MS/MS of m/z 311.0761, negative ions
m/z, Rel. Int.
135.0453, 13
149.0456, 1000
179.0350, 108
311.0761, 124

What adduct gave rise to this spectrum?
[M-H]-
Which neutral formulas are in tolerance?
C9H16F4O7 (+0.5 ppm), C9H17ClN4O6 (-0.9 ppm), C12H22Cl2N2OS (+1.2 ppm), C11H22ClN2O2PS (+1.8 ppm), C14H16O8 (-3.7 ppm); 31 CHNOPSFCl formulas within 5 ppm
What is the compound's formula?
C14H16O8
Degrees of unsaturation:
7
NP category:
Shikimates and Phenylpropanoids / Phenylpropanoids (C6-C3) / Cinnamic acids and derivatives
Give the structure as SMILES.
CC(OC(=O)C=Cc1ccc(O)c(O)c1)(C(=O)O)C(O)CO
Proper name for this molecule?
(2S,3S)-2-[(E)-3-(3,4-dihydroxyphenyl)prop-2-enoyl]oxy-3,4-dihydroxy-2-methylbutanoic acid
MS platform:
Orbitrap ID-X
Energy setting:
NCE 15%
